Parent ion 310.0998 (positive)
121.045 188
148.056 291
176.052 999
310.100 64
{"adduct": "[M+H]+", "formula": "C17H12FN3O2", "fragments": "176.052 C10H7FNO+, 148.056 C9H7FN+", "groups": "nitrile; benzene ring; pyridine; aryl fluoride", "smiles": "Cc1ccn(Cc2coc(-c3cccc(F)c3)n2)c(=O)c1C#N", "instrument": "Bruker timsTOF Pro 2", "collision_energy": "20 eV", "ccs": "171.3"}
